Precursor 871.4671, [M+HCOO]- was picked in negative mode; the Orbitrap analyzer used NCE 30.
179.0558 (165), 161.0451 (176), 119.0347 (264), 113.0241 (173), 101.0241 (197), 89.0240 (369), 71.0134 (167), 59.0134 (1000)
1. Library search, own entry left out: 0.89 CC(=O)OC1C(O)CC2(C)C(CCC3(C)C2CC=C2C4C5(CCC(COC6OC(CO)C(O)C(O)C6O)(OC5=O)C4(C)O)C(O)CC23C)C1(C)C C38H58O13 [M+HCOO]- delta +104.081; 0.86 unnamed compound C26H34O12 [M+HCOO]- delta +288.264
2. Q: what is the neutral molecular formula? C43H70O15
3. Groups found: ester; alcohol; glycoside; steroid-type tetracycle
4. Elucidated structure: CC(=O)OC1C(OC2CCC34CC35CCC3(C)C(C6(C)CCC(C(C)(C)O)O6)C(O)CC3(C)C5CC(OC3OC(CO)C(O)C(O)C3O)C4C2(C)C)OCC(O)C1O
5. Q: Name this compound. Astragaloside II
6. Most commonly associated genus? Astragalus
